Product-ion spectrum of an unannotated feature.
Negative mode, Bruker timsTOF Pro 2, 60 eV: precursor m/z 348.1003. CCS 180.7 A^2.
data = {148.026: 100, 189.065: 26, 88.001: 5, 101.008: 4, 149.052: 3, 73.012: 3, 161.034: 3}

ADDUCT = [M-H]-
FORMULA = C14H18F3N3O2S
GROUPS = amide, alcohol, thioether, imidazole, trifluoromethyl
SMILES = O=C(NCC1CCc2nc(C(F)(F)F)cn2C1)C1(O)CCSC1
